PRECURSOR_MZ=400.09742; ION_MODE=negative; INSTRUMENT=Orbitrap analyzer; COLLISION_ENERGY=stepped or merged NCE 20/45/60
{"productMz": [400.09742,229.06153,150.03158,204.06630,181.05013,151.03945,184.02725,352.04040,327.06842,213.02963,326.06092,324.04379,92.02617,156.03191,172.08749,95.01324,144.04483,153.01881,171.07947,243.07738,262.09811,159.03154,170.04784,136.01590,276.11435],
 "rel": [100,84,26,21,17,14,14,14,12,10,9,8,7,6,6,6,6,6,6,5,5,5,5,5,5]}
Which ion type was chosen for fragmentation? [M-H]-. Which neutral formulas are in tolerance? C19H19N3O5S (+0.4 ppm), C21H16N5O2P (+1.3 ppm), C11H18ClF6N5O2 (-1.6 ppm), C20H21ClN3O2P (-3.2 ppm); 88 CHNOPSFCl formulas within 5 ppm. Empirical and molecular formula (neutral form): C19H19N3O5S. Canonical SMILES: COC(=O)c1ccc(S(=O)(=O)Nc2cc(C)nn2-c2ccccc2)cc1OC.
